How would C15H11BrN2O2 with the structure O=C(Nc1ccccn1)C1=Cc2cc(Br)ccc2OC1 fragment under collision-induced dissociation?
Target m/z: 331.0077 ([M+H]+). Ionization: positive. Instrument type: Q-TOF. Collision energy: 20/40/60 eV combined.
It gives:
78.0345 13
102.0470 19
114.0469 29
121.0402 21
130.0419 25
132.0575 11
158.0367 4
192.9655 35
208.9601 61
236.9551 100
276.9980 3
311.9905 4
312.9975 24
331.0083 77
